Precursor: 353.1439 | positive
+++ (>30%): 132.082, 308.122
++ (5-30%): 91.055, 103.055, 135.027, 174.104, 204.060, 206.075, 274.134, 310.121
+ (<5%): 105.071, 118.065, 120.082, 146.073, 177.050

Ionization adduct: [M+H]+
Chemical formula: C19H20N4OS
Any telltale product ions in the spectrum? 91.055 = benzyl/tropylium
Proposed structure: c1cc(-c2nnc(SC(Cc3ccccc3)C(N)=O)[nH]2)ccc1CC
Instrument: Bruker timsTOF Pro 2
Which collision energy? 40 eV
Collision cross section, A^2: 185.4
